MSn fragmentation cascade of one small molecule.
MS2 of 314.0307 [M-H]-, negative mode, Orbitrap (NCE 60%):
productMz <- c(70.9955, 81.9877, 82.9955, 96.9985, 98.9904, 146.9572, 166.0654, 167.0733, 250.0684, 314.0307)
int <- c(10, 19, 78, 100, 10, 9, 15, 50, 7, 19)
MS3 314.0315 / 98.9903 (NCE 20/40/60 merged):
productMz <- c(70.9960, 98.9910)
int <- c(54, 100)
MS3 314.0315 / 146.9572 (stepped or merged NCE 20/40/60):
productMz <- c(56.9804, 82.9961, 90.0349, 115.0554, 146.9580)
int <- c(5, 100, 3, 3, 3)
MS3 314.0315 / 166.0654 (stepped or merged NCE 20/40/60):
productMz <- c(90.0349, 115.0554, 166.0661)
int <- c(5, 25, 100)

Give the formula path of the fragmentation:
C16H12NO2S2-, minus C12H9N gives C4H3O2S2-
C16H12NO2S2-, minus C4H4O2S2 gives C12H8N-
Proposed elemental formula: C16H13NO2S2. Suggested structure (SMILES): O=S(=O)(Nc1ccc(-c2ccccc2)cc1)c1cccs1. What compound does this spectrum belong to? N-[1,1'-biphenyl]-4-yl-2-thiophenesulfonamide.
